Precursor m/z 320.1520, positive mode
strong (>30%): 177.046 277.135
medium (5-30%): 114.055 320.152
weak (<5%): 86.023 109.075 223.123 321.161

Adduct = [M+H]+
Candidate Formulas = C7H20ClF2N9O (-0.1 ppm), C16H22N3O2P (-0.8 ppm), C15H18FN5O2 (+0.8 ppm), C10H19ClFN9 (+3.5 ppm); 34 CHNOPSFCl formulas within 10 ppm
Formula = C15H18FN5O2
Fragments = 114.055 C5H8NO2+
Smiles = CCOC1CCN(C(=O)c2ccc(-n3nnnc3C)cc2F)C1
Name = 1-{4-[(3S)-3-ethoxypyrrolidine-1-carbonyl]-3-fluorophenyl}-5-methyl-1H-1,2,3,4-tetrazole
Instrument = Bruker timsTOF Pro 2
Collision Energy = 20 eV
Ccs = 188.0
